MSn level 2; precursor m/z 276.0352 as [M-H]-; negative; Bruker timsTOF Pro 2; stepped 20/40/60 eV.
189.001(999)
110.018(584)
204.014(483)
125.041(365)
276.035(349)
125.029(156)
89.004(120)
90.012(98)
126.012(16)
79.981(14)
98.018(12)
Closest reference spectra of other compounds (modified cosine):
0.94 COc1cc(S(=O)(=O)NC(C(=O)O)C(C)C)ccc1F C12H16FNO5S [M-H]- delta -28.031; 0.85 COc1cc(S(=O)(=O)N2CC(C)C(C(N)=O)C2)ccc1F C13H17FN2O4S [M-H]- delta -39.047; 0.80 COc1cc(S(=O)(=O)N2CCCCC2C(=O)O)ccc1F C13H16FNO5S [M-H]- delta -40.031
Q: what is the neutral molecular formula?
C10H12FNO5S
Major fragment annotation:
204.014 C7H7FNO3S-, 125.041 C7H6FO-, 110.018 C6H3FO-, 89.004 C6HO-
Count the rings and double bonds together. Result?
5
Which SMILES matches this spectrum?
N(C(C)C(=O)O)S(=O)(=O)c1ccc(F)c(OC)c1
What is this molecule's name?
(2R)-2-(4-fluoro-3-methoxybenzenesulfonamido)propanoic acid
